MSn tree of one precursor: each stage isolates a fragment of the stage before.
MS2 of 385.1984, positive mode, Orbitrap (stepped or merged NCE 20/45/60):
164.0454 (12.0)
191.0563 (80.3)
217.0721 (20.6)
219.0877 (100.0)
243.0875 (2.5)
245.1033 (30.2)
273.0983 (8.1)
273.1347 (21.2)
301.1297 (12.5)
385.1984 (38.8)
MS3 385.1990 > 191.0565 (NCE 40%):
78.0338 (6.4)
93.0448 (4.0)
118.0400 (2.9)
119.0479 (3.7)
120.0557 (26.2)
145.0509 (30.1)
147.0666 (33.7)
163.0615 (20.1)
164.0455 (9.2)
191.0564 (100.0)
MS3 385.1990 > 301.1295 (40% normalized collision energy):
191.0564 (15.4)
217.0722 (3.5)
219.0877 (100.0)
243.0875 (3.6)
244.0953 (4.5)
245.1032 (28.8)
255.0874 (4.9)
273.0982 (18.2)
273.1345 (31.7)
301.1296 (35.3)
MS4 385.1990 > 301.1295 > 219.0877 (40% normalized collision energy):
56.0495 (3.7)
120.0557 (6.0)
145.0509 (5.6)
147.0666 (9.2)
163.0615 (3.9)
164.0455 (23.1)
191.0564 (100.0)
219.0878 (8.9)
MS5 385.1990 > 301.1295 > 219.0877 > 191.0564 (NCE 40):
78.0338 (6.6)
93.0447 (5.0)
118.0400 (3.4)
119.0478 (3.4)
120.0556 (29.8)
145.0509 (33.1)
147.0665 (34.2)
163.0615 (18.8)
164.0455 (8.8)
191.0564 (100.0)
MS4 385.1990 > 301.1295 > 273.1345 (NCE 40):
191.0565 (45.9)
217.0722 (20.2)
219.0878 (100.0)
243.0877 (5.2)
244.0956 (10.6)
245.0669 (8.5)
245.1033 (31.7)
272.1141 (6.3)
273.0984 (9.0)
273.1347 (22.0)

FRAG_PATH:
C19H25N6O3+ -(C11H18N2O)-> C8H7N4O2+
- Ionization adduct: [M+H]+
- Deduce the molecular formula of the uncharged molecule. C19H24N6O3
- Structural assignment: CCn1c(N2CCC(c3nc(C(C)C)no3)CC2)nc2cc(C(=O)O)cnc21
